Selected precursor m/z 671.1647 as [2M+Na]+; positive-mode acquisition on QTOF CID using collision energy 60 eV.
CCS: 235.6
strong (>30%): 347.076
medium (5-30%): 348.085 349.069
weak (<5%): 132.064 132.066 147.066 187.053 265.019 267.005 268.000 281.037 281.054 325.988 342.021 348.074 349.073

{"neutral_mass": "324.0868", "formula": "C11H15F3N4O2S", "smiles": "CC(C)n1cnc(S(=O)(=O)N(CCC#N)CC(F)(F)F)c1"}
